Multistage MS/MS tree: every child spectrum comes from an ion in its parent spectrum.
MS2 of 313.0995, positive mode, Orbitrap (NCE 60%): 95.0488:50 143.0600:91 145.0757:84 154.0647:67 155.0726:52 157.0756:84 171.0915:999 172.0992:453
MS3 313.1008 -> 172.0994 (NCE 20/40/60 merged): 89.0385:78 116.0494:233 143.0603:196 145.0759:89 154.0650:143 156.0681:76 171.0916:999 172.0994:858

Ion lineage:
C17H17N2O2S+ -(C6H5O2S)-> C11H12N2+
How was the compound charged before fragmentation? [M+H]+. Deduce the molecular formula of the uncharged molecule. C17H16N2O2S. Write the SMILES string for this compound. Nc1cccc2c1c1c(n2S(=O)(=O)c2ccccc2)CCC1.
